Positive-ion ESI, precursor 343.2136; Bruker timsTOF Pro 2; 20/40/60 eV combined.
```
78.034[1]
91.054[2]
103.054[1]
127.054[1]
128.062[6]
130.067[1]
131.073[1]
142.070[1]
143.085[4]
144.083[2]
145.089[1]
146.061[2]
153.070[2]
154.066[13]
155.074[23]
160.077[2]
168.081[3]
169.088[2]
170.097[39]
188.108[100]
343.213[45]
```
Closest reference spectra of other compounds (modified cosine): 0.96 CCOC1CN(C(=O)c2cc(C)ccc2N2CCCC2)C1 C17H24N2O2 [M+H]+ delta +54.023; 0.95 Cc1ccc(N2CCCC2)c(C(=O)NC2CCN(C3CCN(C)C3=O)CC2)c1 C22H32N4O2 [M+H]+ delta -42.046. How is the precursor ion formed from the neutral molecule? [M+H]+. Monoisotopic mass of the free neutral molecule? 342.2056. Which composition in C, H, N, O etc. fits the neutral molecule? C19H26N4O2. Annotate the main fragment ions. 188.108 C12H14NO+; 170.097 C12H12N+; 155.074 C11H9N+. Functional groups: amide, aniline nitrogen, urea, benzene ring, piperidine, pyrrolidine. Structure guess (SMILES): Cc1ccc(N2CCCC2)c(C(=O)N2CCC3C(C2)NC(=O)N3C)c1. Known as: (3aR,7aS)-1-methyl-5-[5-methyl-2-(pyrrolidin-1-yl)benzoyl]-octahydro-1H-imidazo[4,5-c]pyridin-2-one.
